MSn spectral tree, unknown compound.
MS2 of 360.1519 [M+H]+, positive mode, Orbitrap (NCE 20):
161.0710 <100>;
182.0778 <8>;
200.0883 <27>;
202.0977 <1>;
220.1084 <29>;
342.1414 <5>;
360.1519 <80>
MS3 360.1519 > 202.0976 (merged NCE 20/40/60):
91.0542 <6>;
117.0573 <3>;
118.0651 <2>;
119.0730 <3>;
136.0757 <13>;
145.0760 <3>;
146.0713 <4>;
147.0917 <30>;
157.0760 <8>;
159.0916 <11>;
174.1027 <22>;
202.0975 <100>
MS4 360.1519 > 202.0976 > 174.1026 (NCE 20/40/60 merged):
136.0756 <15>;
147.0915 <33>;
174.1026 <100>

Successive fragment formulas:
C19H20F2N3O2+ -(C8H8F2O)-> C11H12N3O+ -(CO)-> C10H12N3+
Elemental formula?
C19H19F2N3O2
Proposed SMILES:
O=C(Nc1ccc2c(n1)CCC2)N1CC(O)CC1c1ccc(F)c(F)c1
